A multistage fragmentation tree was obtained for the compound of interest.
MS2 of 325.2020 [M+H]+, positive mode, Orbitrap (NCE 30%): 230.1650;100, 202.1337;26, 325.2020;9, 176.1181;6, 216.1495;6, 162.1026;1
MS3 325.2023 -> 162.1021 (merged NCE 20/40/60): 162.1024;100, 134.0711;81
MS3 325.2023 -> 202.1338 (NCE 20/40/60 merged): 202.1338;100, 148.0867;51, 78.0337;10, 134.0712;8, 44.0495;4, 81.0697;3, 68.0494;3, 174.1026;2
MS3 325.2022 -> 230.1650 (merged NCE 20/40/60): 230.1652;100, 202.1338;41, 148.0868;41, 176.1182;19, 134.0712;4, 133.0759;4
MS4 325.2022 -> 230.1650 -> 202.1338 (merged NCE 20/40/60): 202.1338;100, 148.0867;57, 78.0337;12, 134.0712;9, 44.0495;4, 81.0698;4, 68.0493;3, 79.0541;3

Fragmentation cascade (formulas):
C19H25N4O+ -(C10H13NO)-> C9H12N3+
C19H25N4O+ -(C7H9NO)-> C12H16N3+
C19H25N4O+ -(C5H5NO)-> C14H20N3+ -(C2H4)-> C12H16N3+
Formula	C19H24N4O
Smiles	c1cc(OCC2CCCN(c3cc(C4CCC4)ncn3)C2)ccn1
